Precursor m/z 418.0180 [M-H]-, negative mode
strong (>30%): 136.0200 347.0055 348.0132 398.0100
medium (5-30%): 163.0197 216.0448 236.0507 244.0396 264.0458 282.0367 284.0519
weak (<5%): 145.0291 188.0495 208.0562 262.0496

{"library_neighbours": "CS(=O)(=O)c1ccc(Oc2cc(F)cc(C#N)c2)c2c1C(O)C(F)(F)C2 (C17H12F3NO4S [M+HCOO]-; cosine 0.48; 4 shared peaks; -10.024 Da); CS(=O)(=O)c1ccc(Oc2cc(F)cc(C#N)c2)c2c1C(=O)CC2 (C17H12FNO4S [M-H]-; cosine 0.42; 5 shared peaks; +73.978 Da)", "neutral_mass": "419.0251", "formula": "C17H10F5NO4S", "fragments": "398.0100 C17H8F4NO4S-; 284.0519 C16H8F2NO2-; 282.0367 C16H6F2NO2-; 208.0562 C14H7FN-; 163.0197 C9H4FO2-; 136.0200 C7H3FNO-", "neutral_losses": "FH (hydrogen fluoride) to 398.0100", "class": "Organooxygen compounds / Ethers", "smiles": "N#Cc1cc(F)cc(Oc2ccc(S(=O)(=O)C(F)F)c3c2CC(F)(F)C3O)c1", "name": "(Rac)-PT2399", "instrument": "Orbitrap ID-X, MSn scans merged into one pseudo-MS2", "collision_energy": "stepped or merged NCE 15/20/40/60"}
